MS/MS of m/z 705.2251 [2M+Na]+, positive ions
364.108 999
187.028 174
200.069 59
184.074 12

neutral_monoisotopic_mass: 341.1176. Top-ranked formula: C18H16FN3O3. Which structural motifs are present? amide; benzene ring; aryl fluoride. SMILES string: CC(C)Oc1ccc(-c2nonc2NC(=O)c2ccc(F)cc2)cc1. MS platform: Bruker timsTOF Pro 2. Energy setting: 40 eV. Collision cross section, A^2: 287.8.
